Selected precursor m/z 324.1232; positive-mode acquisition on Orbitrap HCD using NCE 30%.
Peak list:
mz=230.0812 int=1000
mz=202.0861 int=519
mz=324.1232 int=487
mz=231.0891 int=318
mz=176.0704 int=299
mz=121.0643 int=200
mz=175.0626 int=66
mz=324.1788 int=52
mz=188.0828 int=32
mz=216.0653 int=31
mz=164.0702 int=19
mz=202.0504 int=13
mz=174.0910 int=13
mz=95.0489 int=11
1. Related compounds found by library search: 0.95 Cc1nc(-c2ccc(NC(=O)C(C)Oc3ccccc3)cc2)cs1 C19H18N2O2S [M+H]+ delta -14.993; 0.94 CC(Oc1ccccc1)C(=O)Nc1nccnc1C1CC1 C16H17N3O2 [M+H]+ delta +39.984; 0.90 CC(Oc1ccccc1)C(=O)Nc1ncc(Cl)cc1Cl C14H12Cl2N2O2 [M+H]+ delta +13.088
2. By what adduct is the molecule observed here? [M+H]+
3. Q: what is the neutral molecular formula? C19H17NO4
4. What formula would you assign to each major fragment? 231.0891 C13H13NO3+, 230.0812 C13H12NO3+, 216.0653 C12H10NO3+, 202.0861 C12H12NO2+, 176.0704 C10H10NO2+, 175.0626 C10H9NO2+, 121.0643 C8H9O+
5. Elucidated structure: c1ccccc1OC(C)C(=O)Nc1ccc2c(C)cc(=O)oc2c1
6. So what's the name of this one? N-(4-methyl-2-oxo-2H-chromen-7-yl)-2-phenoxypropanamide
